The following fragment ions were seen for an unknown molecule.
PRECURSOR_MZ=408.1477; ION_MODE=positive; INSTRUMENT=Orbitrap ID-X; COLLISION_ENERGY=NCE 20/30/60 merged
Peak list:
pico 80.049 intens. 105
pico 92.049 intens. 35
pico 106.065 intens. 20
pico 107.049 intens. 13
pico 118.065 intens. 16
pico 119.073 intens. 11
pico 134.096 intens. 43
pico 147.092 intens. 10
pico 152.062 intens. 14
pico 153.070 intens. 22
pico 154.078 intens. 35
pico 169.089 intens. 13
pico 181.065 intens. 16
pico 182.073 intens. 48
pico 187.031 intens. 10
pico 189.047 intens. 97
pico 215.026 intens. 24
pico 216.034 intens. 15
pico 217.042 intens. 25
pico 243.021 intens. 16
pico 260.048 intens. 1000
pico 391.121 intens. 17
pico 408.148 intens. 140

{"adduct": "[M+H]+", "fragments": "260.048 C14H11ClNO2+; 189.047 C12H10Cl+; 134.096 C9H12N+; 92.049 C6H6N+; 80.049 C5H6N+", "formula": "C23H22ClN3O2", "smiles": "NC(=O)c1ccc(Oc2ccc(CN3CCCC3c3cccnc3)cc2)c(Cl)c1"}
